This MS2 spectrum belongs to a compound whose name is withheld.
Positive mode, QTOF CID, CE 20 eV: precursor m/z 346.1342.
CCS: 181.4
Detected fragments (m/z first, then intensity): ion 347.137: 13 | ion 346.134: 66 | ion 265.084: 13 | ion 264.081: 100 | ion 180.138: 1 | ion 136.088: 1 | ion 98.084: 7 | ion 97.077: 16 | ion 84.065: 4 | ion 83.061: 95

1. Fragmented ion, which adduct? [M+H]+
2. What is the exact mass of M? 345.1259
3. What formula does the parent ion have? C16H20N5O2S+
4. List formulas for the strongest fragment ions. 264.081 C12H14N3O2S+; 97.077 C5H9N2+; 83.061 C4H7N2+
5. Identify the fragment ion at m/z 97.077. C5H9N2+
6. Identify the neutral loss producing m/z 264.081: C4H6N2
7. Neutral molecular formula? C16H19N5O2S
8. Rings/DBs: 10
9. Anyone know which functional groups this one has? tertiary amine, nitrile, sulfonamide, benzene ring, piperazine, imidazole
10. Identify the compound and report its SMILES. CN1CCN(S(=O)(=O)c2cccc(C#N)c2)CC1c1nccn1C
